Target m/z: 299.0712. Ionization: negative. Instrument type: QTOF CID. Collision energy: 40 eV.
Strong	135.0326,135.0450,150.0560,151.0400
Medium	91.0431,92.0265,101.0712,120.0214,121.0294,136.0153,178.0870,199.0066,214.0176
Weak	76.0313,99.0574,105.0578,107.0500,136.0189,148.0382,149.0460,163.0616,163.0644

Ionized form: [M-H]-
What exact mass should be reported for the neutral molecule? 300.0780
What's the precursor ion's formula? C12H15N2O5S-
Which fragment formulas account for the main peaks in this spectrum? 214.0176 C8H8NO4S-, 135.0450 C8H7O2-, 120.0214 C7H4O2-
Identify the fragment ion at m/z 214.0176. C8H8NO4S-
The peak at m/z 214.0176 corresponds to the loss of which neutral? C4H7NO
Which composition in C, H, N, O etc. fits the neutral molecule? C12H16N2O5S
Ring/double-bond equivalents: 6
Annotated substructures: ester; amide; methoxy; sulfonamide; benzene ring
Structure, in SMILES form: CCNC(=O)CNS(=O)(=O)c1ccc(C(=O)OC)cc1
